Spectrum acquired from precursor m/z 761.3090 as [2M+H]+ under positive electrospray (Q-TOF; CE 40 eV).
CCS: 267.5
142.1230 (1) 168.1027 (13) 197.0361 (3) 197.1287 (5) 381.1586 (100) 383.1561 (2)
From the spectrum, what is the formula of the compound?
C19H25ClN2O4
RDB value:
8
Which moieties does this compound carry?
urea, benzene ring, pyrrolidine, aryl chloride
Proposed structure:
O=C(NCc1cc(Cl)c2c(c1)OCCCO2)N1CCC2(CCOCC2)C1
What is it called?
N-[(9-chloro-3,4-dihydro-2H-1,5-benzodioxepin-7-yl)methyl]-8-oxa-2-azaspiro[4.5]decane-2-carboxamide
